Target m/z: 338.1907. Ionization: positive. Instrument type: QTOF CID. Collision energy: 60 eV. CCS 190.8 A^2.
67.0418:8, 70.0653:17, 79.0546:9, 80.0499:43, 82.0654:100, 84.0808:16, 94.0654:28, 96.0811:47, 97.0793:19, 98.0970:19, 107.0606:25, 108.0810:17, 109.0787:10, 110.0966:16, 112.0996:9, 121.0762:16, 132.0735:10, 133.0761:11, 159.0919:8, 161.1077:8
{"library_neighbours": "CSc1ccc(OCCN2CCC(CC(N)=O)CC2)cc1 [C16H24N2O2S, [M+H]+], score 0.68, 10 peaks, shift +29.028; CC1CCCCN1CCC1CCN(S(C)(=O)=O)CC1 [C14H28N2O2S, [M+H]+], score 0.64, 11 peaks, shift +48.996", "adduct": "[M+H]+", "formula": "C17H27N3O2S", "fragments": "108.0810 C7H10N+, 107.0606 C6H7N2+, 98.0970 C6H12N+, 96.0811 C6H10N+, 94.0654 C6H8N+, 82.0654 C5H8N+, 80.0499 C5H6N+, 70.0653 C4H8N+", "diagnostic_ions": "70.0653 = pyrrolinium (proline/pyrrolidine immonium)", "smiles": "CN1C2CCC1CN(c1ccc(S(=O)(=O)C(C)(C)C)nc1)CC2"}
